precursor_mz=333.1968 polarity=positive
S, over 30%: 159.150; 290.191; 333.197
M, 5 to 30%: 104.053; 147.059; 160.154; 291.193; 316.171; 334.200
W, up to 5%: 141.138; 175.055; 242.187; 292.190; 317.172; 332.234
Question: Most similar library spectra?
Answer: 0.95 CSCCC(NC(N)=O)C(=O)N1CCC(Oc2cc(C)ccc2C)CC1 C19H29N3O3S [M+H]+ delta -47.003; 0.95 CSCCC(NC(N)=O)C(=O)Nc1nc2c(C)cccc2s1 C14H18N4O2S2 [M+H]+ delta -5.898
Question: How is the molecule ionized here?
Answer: [M+H]+
Question: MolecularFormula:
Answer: C14H28N4O3S
Question: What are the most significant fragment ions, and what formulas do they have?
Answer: 316.171 C14H26N3O3S+; 290.191 C13H28N3O2S+; 159.150 C8H19N2O+; 147.059 C5H11N2OS+; 104.053 C4H10NS+
Question: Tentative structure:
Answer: CCC(O)CN1CCN(C(=O)C(CCSC)NC(N)=O)CC1
Question: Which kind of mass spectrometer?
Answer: Bruker timsTOF Pro 2
Question: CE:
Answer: 20 eV
Question: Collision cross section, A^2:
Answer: 177.4
